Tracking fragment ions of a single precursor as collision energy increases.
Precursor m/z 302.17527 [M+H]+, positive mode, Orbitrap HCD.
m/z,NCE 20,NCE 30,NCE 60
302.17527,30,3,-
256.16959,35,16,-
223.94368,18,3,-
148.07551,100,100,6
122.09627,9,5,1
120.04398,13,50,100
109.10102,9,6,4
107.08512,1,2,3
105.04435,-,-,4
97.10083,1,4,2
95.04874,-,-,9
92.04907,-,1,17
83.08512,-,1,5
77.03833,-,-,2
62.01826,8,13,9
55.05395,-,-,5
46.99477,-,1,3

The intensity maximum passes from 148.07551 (C9H10NO+) at low energy to 120.04398 (C7H6NO+) at high energy.
1. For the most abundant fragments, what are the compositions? 256.16959 C17H22NO+; 148.07551 C9H10NO+; 120.04398 C7H6NO+; 92.04907 C6H6N+
2. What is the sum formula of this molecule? C18H23NO3
3. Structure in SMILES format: CCN(C(=O)C12CCC(C)(C(=O)O1)C2(C)C)c1ccccc1
